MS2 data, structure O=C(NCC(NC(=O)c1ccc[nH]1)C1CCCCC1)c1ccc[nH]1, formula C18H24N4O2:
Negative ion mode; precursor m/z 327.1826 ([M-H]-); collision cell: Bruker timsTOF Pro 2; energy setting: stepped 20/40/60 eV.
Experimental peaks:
<pre>
Mz 66.036 Int 15
Mz 109.042 Int 11
Mz 216.151 Int 6
Mz 217.135 Int 18
Mz 234.162 Int 46
Mz 260.141 Int 24
Mz 327.183 Int 100
</pre>
Collision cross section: 180.8
